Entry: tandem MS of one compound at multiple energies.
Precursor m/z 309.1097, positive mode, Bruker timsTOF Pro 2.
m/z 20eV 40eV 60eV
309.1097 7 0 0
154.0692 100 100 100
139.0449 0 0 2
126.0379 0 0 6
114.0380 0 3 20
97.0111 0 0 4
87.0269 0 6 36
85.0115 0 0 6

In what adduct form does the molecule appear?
[M+H]+
Which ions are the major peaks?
154.0692 C8H12NS+, 114.0380 C5H8NS+
Based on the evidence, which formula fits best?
C15H20N2OS2
Structural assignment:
Cc1nc(C(C)(C)NC(=O)CCc2ccsc2)sc1C
